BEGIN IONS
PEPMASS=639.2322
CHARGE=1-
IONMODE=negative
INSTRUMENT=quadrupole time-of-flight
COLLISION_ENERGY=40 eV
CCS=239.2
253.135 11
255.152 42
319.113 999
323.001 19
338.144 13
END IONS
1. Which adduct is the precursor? [2M-H]-
2. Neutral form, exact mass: 320.1195
3. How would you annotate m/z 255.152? C16H19N2O-
4. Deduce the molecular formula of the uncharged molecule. C16H20N2O3S
5. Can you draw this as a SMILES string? O=C(NCCC1CCS(=O)(=O)CC1)c1cc2ccccc2[nH]1
